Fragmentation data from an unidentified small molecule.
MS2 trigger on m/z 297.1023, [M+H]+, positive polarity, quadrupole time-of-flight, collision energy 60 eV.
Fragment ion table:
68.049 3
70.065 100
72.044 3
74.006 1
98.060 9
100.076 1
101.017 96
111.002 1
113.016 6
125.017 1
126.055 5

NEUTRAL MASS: 296.0943
FRAGMENTS: 126.055 C6H8NO2+, 113.016 C4H5N2S+, 101.017 C3H5N2S+, 98.060 C5H8NO+, 70.065 C4H8N+
FORMULA: C12H16N4O3S
SMILES: CC(=O)NCC(=O)N1CCCC1C(=O)Nc1nccs1
